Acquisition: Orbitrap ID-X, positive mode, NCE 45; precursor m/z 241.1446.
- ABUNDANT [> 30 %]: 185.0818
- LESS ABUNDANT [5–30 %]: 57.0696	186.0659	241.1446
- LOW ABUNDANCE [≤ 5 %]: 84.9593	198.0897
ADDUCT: [M+H]+
NEUTRAL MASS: 240.1375
PRECURSOR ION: C14H17N4+
FRAGMENTS: 185.0818 C10H9N4+, 57.0696 C4H9+
NEUTRAL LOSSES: C4H8 (butene) to 185.0818
DIAGNOSTIC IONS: 57.0696 = butyl cation
FORMULA: C14H16N4
RDBE: 9
CLASS: Organoheterocyclic compounds > Quinolines and derivatives > Imidazoquinolines
GROUPS: benzene ring, pyridine, imidazole
SMILES: CC(C)Cn1cnc2c(N)nc3ccccc3c21
NAME: Imiquimod
